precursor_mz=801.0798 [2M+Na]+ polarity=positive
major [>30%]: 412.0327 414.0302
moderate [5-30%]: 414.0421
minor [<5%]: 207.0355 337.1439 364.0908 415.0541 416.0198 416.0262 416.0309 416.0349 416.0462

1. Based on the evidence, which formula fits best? C17H13Cl2N5O2
2. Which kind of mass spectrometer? Bruker timsTOF Pro 2
3. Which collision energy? 20/40/60 eV combined
4. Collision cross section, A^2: 267.1
